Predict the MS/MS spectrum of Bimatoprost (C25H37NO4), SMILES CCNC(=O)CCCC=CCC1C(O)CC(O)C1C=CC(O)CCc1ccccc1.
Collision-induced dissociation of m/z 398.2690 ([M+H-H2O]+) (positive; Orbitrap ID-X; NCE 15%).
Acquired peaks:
large: 46.0651,131.0855,158.1175,196.1697,317.1903,362.2479 | medium: 114.0913,117.0698,128.1070,143.0856,156.1019,187.1118,232.1698,275.1795,299.1797,326.2480,336.2323,354.2428,380.2586,398.2695
